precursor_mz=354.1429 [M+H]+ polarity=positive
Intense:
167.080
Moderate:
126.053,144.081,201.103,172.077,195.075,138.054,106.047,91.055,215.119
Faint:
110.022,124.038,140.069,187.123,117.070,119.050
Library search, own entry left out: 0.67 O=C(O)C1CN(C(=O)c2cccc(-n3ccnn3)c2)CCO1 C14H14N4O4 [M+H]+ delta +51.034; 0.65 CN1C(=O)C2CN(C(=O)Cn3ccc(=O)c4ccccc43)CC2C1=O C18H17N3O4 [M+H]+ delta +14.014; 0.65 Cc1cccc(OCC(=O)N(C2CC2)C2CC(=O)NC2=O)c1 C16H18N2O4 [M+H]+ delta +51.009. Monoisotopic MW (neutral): 353.1351. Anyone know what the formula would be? C17H18F3N3O2. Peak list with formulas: 195.075 C7H10F3N2O+; 167.080 C6H10F3N2+; 138.054 C5H7F3N+; 126.053 C4H7F3N+; 106.047 C4H6F2N+. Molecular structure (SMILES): Cc1ccc(-c2cc(CN3CCN(CC(F)(F)F)C(=O)C3)on2)cc1. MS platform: Bruker timsTOF Pro 2. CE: 40 eV. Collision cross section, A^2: 189.5.
